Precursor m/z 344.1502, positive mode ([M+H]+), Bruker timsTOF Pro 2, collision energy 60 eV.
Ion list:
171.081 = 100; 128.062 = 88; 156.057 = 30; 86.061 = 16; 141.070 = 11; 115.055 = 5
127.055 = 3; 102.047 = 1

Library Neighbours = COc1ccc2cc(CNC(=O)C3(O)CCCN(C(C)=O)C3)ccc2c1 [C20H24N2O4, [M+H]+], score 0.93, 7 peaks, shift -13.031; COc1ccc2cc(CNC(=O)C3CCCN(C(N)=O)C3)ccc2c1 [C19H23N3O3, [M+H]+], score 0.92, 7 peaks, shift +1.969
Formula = C19H21NO5
Precursor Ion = C19H22NO5+
Smiles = O(C)c1ccc2cccc(CC(=O)N3CCOC(C(=O)OC)C3)c2c1
